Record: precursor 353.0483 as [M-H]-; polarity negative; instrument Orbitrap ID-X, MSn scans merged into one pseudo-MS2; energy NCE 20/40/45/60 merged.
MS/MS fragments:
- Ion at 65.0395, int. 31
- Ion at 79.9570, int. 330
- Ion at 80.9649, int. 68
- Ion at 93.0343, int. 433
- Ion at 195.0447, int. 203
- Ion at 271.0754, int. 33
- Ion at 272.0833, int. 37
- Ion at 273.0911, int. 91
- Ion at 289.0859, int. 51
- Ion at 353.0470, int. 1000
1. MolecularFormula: C19H14O5S
2. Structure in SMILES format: O=C1C=CC(=C(c2ccc(O)cc2)c2ccccc2S(=O)(=O)O)C=C1
